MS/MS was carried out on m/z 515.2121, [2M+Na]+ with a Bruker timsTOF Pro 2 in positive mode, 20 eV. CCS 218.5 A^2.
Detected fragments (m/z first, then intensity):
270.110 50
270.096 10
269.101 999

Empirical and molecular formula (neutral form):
C12H14N4O2
Write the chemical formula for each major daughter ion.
269.101 C12H14N4NaO2+
